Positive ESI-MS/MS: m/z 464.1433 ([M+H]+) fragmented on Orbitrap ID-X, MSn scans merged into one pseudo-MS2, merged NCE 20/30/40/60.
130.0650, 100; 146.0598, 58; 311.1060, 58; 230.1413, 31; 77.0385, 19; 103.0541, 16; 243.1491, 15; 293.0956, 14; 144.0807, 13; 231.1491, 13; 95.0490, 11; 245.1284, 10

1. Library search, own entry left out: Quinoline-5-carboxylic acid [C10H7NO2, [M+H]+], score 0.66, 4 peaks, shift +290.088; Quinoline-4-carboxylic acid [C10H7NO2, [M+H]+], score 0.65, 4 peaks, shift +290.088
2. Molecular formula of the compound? C22H23F2N3O4S
3. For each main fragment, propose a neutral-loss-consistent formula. 293.0956 C14H17N2O3S+; 231.1491 C14H19N2O+; 230.1413 C14H18N2O+; 130.0650 C9H8N+; 95.0490 C6H7O+; 77.0385 C6H5+
4. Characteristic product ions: 77.0385 = phenyl
5. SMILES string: C(C)N(CC)C(=O)Cn1cc(S(=O)(=O)CC(=O)Nc2ccc(F)cc2F)c2ccccc21
